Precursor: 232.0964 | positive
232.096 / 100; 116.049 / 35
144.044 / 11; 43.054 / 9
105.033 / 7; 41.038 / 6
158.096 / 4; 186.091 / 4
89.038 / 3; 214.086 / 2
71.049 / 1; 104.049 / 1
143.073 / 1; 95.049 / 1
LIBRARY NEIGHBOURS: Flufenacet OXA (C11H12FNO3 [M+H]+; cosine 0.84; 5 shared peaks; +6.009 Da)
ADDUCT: [M+H]+
NEUTRAL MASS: 231.0895
CANDIDATE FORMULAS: C13H13NO3 (-1.8 ppm), C7H14N5O2P (+2.6 ppm), C5H15ClFN5O2 (-3.1 ppm); 8 CHNOPSFCl formulas within 5 ppm
FORMULA: C13H13NO3
SMILES: c1ccc(-c2nc(C(=O)O)c(C(C)C)o2)cc1
INSTRUMENT: Orbitrap ID-X
COLLISION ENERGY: merged NCE 20/45/60
